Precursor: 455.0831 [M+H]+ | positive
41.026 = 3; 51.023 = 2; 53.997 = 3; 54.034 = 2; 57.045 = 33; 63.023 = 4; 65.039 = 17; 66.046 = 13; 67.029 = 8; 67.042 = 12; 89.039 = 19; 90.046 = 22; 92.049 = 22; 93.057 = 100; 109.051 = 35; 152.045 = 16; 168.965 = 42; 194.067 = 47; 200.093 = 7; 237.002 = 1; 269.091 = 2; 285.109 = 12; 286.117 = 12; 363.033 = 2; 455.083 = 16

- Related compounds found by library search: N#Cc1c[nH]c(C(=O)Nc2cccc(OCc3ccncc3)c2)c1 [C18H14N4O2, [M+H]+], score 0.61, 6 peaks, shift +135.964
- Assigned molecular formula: C20H19BrN6O2
- Which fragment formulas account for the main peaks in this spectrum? 286.117 C13H14N6O2+, 285.109 C13H13N6O2+, 194.067 C7H8N5O2+, 168.965 C7H6Br+, 93.057 C6H7N+, 92.049 C6H6N+, 90.046 C7H6+, 89.039 C7H5+
- Loss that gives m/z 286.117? C7H6Br
- To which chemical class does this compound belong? Organoheterocyclic compounds > Imidazopyrimidines > Purines and purine derivatives
- Output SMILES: Cn1c(=O)c2c(nc(NCc3cccnc3)n2Cc2cccc(Br)c2)n(C)c1=O
- Instrument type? Orbitrap ID-X, MSn scans merged into one pseudo-MS2
- Which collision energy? stepped or merged NCE 20/40/45/60
